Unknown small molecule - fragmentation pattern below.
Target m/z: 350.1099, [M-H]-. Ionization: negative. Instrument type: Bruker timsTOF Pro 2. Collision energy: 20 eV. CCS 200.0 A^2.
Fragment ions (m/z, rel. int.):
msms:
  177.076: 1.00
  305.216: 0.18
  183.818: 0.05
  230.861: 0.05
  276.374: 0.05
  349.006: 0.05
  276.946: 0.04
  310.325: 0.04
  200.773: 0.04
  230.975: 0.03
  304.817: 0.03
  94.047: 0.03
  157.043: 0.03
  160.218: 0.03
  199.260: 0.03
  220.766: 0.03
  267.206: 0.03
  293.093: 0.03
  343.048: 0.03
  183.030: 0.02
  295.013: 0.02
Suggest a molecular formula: C12H19F2N5O3S
What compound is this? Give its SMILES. CCNS(=O)(=O)C1CCN(C(=O)Nc2cnn(CC(F)F)c2)C1
